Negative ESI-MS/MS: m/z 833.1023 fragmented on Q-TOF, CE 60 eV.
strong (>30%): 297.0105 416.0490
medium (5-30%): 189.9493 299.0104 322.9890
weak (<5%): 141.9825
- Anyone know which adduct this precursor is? [2M-H]-
- Based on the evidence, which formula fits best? C19H16ClN3O4S
- What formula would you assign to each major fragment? 297.0105 C12H10ClN2O3S-
- Structure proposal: O=C(Nc1ccccc1)Nc1cccc(NS(=O)(=O)c2cccc(Cl)c2O)c1
